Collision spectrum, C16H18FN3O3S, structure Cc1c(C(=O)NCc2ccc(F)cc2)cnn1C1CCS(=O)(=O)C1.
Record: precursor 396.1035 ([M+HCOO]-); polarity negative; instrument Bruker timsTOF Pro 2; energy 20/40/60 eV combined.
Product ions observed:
232.089:999 350.098:867 81.046:211
